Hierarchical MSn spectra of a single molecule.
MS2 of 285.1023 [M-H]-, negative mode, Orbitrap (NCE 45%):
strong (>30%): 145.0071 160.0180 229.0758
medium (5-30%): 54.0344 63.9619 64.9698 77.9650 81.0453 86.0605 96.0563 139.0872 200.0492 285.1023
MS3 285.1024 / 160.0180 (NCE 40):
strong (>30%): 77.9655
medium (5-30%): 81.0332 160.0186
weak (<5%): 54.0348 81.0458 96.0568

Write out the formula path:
C11H17N4O3S-, minus C7H11NO gives C4H6N3O2S-
Formula	C11H18N4O3S
Smiles	CCC(=O)N1CCC(NS(=O)(=O)c2ccnn2C)C1
